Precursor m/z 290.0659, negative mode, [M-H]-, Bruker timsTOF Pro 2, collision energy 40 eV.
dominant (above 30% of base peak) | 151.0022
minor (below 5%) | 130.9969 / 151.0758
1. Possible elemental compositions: C8H14N5O5P (-0.3 ppm), C15H14FNO2S (+0.9 ppm), C12H15F2NO3S (-3.1 ppm), C7H13ClF3N5O2 (+7.5 ppm); 43 CHNOPSFCl formulas within 10 ppm
2. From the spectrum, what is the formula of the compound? C15H14FNO2S
3. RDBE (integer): 9
4. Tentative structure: O=C(NC1CC2CCC1O2)c1cc2cc(F)ccc2s1
